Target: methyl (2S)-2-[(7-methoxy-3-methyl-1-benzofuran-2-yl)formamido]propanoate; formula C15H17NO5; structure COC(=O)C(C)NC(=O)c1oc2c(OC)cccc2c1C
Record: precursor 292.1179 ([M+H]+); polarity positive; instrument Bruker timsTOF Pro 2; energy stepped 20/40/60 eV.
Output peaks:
Major at m/z 189.056.
Moderate at m/z 103.055,118.042,133.066,232.098.
Minor at m/z 77.039,89.039,90.047,174.032,246.113.
CCS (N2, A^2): 167.0
